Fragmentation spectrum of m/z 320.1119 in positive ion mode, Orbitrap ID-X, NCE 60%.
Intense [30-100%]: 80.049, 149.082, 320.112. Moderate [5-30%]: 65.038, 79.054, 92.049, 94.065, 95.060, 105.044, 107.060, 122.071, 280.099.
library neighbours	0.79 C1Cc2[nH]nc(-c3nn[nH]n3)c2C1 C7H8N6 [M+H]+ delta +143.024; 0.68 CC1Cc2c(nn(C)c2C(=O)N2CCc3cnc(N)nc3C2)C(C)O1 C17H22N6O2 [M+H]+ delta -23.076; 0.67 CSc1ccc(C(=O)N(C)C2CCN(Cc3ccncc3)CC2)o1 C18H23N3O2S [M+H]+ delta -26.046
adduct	[M+H]+
neutral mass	319.1045
formula	C15H12F3N5
smiles	c12nc3ncnn3c(Nc3cccc(C(F)(F)F)c3)c1CCC2
